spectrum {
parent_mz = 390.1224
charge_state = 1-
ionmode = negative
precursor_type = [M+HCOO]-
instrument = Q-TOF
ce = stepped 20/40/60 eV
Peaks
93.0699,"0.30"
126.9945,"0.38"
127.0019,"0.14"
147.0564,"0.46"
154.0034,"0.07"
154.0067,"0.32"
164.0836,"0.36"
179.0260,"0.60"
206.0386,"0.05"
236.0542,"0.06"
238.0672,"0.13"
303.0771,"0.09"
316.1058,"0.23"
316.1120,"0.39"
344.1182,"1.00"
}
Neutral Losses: CH2O2 (formic acid from the adduct) to 344.1182
Formula: C18H20ClN3O2
Smiles: C#CCCC1(CCC(=O)NC2CCCOc3c(Cl)cccc32)N=N1
